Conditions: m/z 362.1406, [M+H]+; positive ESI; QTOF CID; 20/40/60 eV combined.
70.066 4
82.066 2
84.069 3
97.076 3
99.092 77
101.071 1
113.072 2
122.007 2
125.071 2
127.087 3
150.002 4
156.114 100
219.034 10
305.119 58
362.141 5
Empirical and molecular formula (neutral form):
C15H19N7O2S
Proposed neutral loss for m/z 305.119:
C2H3NO
Groups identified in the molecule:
tertiary amine; urea; piperazine; thiophene; pyrimidine
Resolved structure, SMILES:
CNC(=O)N1CCN(Cc2nnc3n(C)c(=O)c4sccc4n23)CC1
